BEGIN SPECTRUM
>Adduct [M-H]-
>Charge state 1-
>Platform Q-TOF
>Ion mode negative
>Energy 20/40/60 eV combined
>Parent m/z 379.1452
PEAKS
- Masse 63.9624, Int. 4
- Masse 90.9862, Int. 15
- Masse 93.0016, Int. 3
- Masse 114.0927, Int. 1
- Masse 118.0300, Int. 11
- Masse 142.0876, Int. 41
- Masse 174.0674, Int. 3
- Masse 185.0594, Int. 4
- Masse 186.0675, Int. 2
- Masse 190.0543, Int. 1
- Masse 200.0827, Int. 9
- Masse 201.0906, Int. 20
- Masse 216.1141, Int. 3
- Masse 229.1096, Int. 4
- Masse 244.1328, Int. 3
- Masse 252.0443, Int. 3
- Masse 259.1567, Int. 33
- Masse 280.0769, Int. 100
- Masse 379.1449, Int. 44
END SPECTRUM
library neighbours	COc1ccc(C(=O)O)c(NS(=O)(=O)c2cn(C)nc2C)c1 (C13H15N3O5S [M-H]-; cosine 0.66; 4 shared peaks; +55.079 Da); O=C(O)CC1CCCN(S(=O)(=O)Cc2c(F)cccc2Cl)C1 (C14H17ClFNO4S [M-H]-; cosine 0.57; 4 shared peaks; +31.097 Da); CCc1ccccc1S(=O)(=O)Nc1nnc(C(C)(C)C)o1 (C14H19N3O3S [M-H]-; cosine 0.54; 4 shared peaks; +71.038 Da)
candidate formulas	C16H22FN6O2P (-0.3 ppm), C14H25FN4O5S (-1.3 ppm), C10H21F5N8S (-1.4 ppm), C17H24N4O4S (+1.7 ppm), C13H25F4N2O4P (+9.7 ppm); 103 CHNOPSFCl formulas within 10 ppm
formula	C17H24N4O4S
fragments	280.0769 C12H14N3O3S-; 252.0443 C10H10N3O3S-; 174.0674 C9H8N3O-; 90.9862 C2H3O2S-; 63.9624 O2S-
smiles	COc1ccc(-c2nnc(S(=O)(=O)C(C)C(=O)NC(C)(C)C)n2C)cc1
